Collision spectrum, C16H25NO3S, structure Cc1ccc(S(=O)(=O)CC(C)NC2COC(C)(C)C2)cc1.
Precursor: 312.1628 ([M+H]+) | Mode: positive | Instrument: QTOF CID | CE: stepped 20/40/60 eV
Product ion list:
(86.060,5), (91.054,63), (139.022,6), (155.017,17), (171.048,6),
(256.101,100), (258.098,6), (312.163,7)
Collision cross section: 173.9
